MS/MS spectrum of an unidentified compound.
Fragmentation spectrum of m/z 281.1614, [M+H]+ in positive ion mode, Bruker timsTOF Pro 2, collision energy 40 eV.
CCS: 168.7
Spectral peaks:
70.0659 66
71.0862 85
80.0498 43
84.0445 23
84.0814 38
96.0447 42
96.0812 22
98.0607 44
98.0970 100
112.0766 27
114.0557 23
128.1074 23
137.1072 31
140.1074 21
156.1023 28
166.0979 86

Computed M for [M+H]+: 281.1614 - 1.0073 = 280.1541
At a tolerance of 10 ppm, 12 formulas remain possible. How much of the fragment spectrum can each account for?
C10H21FN4O4 -2.0 ppm, 71%
C13H20N4O3 +2.1 ppm, 100%
C11H25N2O4P -3.8 ppm, 83%
C11H17FN8 -6.8 ppm, 82%
The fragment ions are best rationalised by C13H20N4O3 (delta +2.1 ppm, RDBE 6).
Sub-formulas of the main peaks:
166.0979 C8H12N3O+, loss of C5H9NO2
114.0557 C5H8NO2+, loss of C8H13N3O
98.0607 C5H8NO+, loss of C8H13N3O2
96.0447 C5H6NO+, loss of C8H15N3O2
84.0814 C5H10N+, loss of C8H11N3O3
84.0445 C4H6NO+, loss of C9H15N3O2
80.0498 C5H6N+, loss of C8H15N3O3
71.0862 C5H11+, loss of C8H10N4O3
70.0659 C4H8N+, loss of C9H13N3O3; pyrrolinium (proline/pyrrolidine immonium)
Substructure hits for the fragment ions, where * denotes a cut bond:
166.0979 *C(=O)c1cn(CCC(C)C)nn1
114.0557 *N1CCCC1C(=O)O
71.0862 *CCC(C)C
70.0659 *C1CCCN1*
Correct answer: CC(C)CCn1cc(C(=O)N2CCCC2C(=O)O)nn1 with formula C13H20N4O3
